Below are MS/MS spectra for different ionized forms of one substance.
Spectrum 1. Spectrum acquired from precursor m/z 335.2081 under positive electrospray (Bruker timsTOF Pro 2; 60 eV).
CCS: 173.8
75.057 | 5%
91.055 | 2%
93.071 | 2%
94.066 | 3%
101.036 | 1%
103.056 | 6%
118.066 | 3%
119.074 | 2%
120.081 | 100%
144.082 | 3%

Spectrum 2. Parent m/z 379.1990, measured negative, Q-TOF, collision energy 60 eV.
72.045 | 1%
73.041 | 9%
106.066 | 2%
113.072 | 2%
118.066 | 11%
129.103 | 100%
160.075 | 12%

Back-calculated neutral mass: 334.2008 from 335.2081 as [M+H]+; 334.2008 from 379.1990 as [M+HCOO]-.
Q: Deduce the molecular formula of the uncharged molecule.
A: C17H26N4O3
Q: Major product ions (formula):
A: from the [M+HCOO]- precursor, 160.075 C10H10NO-; 129.103 C6H13N2O-; 118.066 C8H8N-; 73.041 C2H5N2O-
Q: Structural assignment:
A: CC(=O)Nc1ccc(CCNC(=O)NCC(=O)NC(C)(C)C)cc1
